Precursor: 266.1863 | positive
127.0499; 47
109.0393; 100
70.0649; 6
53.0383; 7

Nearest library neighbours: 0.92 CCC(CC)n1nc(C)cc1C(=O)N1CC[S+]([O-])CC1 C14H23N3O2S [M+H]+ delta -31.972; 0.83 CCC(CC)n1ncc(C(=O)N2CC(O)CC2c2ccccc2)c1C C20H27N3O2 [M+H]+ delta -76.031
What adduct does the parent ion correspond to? [M+H]+
From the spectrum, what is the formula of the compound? C14H23N3O2
Annotated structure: CCC(CC)n1nc(C(=O)N2CC(C)(O)C2)cc1C
MS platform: Orbitrap ID-X
Which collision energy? NCE 60
